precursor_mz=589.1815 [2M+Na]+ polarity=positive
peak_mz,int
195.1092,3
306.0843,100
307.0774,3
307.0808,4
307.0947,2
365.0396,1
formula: C15H13N3O3
fragments: 306.0843 C15H13N3NaO3+
instrument: Bruker timsTOF Pro 2
collision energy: 40 eV
ccs: 224.8
